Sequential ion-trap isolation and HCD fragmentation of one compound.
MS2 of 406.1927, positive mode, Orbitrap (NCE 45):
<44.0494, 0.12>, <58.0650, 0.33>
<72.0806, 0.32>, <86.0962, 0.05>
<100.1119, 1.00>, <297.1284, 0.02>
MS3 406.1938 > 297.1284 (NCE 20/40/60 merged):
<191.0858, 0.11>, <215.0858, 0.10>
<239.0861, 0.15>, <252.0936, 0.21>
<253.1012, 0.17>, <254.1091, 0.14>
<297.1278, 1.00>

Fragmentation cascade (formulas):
C26H29ClNO+ -(C4H12ClN)-> C22H17O+
Precursor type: [M+H]+
Candidate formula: C26H28ClNO
Chemical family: Phenylpropanoids and polyketides > Stilbenes
Assigned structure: O(CCN(CC)CC)c1ccc(C(=C(Cl)c2ccccc2)c2ccccc2)cc1
What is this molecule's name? Enclomiphene
